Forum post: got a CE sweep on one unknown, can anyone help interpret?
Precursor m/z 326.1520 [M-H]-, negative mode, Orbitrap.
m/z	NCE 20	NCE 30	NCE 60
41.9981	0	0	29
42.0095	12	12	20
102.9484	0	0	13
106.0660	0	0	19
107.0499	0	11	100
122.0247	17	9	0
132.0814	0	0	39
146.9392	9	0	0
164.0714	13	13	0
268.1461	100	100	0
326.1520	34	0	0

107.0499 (C7H7O-) becomes the base peak at high energy, while 268.1461 (C16H18N3O-) holds that role at low energy.
FRAGMENTS	268.1461 C16H18N3O-; 164.0714 C9H10NO2-; 132.0814 C9H10N-; 122.0247 C6H4NO2-; 107.0499 C7H7O-; 106.0660 C7H8N-; 41.9981 CNO-
FORMULA	C18H21N3O3
NAME	N-[3-(2-p-Tolyloxy-acetylamino)-propyl]-nicotinamide
SMILES	C(CCNC(=O)COc1ccc(C)cc1)NC(=O)c1cccnc1
